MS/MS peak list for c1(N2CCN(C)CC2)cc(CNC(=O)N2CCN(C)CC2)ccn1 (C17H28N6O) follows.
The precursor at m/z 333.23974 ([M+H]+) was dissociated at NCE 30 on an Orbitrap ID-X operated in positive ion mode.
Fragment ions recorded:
mass:101.10722 y:999, mass:176.08199 y:332, mass:233.13992 y:176, mass:276.18228 y:32
